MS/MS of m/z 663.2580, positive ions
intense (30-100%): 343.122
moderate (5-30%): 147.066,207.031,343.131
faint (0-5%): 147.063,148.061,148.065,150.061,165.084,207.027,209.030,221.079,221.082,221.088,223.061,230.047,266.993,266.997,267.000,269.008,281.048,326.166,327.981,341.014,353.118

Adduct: [2M+Na]+
Elemental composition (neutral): C17H18F2N2O2
Output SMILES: COc1ccc(CNC(=O)NC(C)c2ccc(F)cc2F)cc1
Identify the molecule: 1-[1-(2,4-difluorophenyl)ethyl]-3-[(4-methoxyphenyl)methyl]urea
Instrument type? Bruker timsTOF Pro 2
Which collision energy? 60 eV
Collision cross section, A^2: 241.7
